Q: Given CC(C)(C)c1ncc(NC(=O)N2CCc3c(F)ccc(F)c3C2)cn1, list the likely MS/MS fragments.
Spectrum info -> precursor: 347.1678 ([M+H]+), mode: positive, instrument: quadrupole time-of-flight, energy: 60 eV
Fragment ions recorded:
95.0246/5
122.0361/36 C5H4N3O+
134.0349/5 C6H4N3O+
135.0445/27 C6H5N3O+
137.0713/12
148.0511/67 C7H6N3O+
151.0871/5
162.0669/41 C8H8N3O+
163.0745/100 C8H9N3O+
178.0464/3 C10H6F2N+
178.0980/90 C9H12N3O+
CCS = 188.6
